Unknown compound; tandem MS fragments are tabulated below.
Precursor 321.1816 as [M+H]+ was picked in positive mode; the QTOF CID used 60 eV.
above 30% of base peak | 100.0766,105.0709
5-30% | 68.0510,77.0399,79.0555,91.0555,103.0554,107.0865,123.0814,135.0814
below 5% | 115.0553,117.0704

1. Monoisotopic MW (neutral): 320.1736
2. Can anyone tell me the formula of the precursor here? C17H25N2O4+
3. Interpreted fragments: 135.0814 C9H11O+, 105.0709 C8H9+, 100.0766 C5H10NO+, 79.0555 C6H7+, 68.0510 C4H6N+
4. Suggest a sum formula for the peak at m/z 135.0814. C9H11O+
5. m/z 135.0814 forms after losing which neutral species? C8H14N2O3
6. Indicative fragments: 77.0399 = phenyl
7. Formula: C17H24N2O4
8. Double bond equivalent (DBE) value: 7
9. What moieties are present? amide; methoxy; benzene ring; pyrrolidine
10. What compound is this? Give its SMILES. COC1CC(C(N)=O)N(C(=O)CCOc2ccc(C)c(C)c2)C1
